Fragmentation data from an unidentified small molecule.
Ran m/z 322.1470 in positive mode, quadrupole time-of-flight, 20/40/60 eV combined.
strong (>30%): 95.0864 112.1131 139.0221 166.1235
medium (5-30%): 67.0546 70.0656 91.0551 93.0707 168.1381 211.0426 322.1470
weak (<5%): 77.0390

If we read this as [M+H]+, the neutral should be 322.1470 - 1.0073 = 321.1397 Da.
My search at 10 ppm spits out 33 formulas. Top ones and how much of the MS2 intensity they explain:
C17H23NO3S -0.4 ppm, 100%
C14H21F2NO5 +2.9 ppm, 100%
C13H19N7OS +7.9 ppm, 100%
Both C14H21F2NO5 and C17H23NO3S rationalize the MS/MS pattern to the same extent, and the correct formula is C17H23NO3S (-0.4 ppm, RDBE 7).
Assigned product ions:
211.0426 C10H11O3S+, loss of C7H13N
168.1381 C10H18NO+, loss of C7H6O2S
166.1235 C10H16NO+, loss of C7H8O2S
139.0221 C7H7OS+, loss of C10H17NO2
112.1131 C7H14N+, loss of C10H10O3S
95.0864 C7H11+, loss of C10H13NO3S
67.0546 C5H7+, loss of C12H17NO3S
Cleavage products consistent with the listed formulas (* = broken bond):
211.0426 *C(=O)CCS(=O)(=O)c1ccc(C)cc1
168.1381 *CCC(=O)NC(C1CC1)C1CC1
166.1235 *CCC(=O)NC(C1CC1)C1CC1
112.1131 *NC(C1CC1)C1CC1
Solution: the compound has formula C17H23NO3S and SMILES Cc1ccc(S(=O)(=O)CCC(=O)NC(C2CC2)C2CC2)cc1.
